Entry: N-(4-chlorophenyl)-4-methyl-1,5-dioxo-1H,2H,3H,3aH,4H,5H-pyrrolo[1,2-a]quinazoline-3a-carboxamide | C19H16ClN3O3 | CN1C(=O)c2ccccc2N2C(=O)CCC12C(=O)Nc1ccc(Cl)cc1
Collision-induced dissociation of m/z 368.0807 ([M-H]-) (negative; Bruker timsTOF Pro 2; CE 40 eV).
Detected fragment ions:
mz,intensity
340.088,35
213.067,297
198.044,548
185.073,86
184.040,64
183.056,108
174.068,71
159.056,48
158.062,104
126.012,999
102.035,24
Collision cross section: 183.0
